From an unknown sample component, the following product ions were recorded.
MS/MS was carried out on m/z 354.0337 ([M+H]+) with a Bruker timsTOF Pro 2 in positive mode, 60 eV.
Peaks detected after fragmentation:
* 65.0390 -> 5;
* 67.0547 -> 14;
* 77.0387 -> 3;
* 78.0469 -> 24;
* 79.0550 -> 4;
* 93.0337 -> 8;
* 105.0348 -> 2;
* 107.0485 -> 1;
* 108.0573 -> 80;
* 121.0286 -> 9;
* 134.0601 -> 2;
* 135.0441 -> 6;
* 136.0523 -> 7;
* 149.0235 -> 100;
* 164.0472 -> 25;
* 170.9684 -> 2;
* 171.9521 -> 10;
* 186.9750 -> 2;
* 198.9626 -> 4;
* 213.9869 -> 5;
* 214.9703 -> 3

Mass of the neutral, [M+H]+ basis: 354.0337 - 1.0073 = 353.0264 Da
Elemental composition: C15H16BrNO4, +0.4 ppm, RDBE 8.
Identify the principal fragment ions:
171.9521 C6H5BrO+, loss of C9H12NO3
149.0235 C8H5O3+, loss of C7H12BrNO
136.0523 C8H8O2+, loss of C7H9BrNO2
135.0441 C8H7O2+, loss of C7H10BrNO2
108.0573 C7H8O+, loss of C8H9BrNO3
93.0337 C6H5O+, loss of C9H12BrNO3
78.0469 C6H6+, loss of C9H11BrNO4
67.0547 C5H7+, loss of C10H10BrNO4
65.0390 C5H5+, loss of C10H12BrNO4
Putative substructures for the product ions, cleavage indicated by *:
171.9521 *Oc1ccc(*)cc1Br
108.0573 *c1ccc(OC)c(*)c1
93.0337 *C(=O)C1CC=CC1
67.0547 *C1CC=CC1
Structure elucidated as COc1ccc(C(NC(=O)C2CC=CC2)C(=O)O)cc1Br; its formula is C15H16BrNO4.
